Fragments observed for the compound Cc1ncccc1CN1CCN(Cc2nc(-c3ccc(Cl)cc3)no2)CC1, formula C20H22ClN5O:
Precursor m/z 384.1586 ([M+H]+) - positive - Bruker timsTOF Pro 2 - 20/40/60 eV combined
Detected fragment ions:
mz,intensity
77.0395,6
79.0552,5
93.0581,15
99.0924,8
106.0659,100
108.0815,73
204.1501,53
384.1593,32
CCS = 204.8
